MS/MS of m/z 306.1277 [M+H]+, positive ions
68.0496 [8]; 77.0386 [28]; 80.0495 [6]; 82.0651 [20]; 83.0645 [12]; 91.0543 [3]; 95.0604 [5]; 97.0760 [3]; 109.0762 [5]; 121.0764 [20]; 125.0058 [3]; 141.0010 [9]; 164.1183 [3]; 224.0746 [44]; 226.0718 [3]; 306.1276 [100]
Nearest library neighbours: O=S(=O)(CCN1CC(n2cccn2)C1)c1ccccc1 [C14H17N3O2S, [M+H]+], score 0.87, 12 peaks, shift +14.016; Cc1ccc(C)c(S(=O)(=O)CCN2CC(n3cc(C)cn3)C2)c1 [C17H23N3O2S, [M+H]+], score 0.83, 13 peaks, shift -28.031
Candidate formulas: C15H19N3O2S (+2.1 ppm), C10H14F3N7O (-2.5 ppm), C8H20FN3O8 (-9.9 ppm); 40 CHNOPSFCl formulas within 10 ppm
Which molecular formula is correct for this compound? C15H19N3O2S
Which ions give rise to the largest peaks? 224.0746 C11H14NO2S+, 141.0010 C6H5O2S+, 121.0764 C7H9N2+, 109.0762 C6H9N2+, 82.0651 C5H8N+, 80.0495 C5H6N+, 77.0386 C6H5+, 68.0496 C4H6N+
How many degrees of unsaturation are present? 8
Substructures: sulfone; tertiary amine; benzene ring; pyrazole
Write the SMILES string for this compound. C(CN1CC(n2cc(C)cn2)C1)S(=O)(=O)c1ccccc1
Instrument: Bruker timsTOF Pro 2
Collision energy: 20/40/60 eV combined
CCS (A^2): 173.9
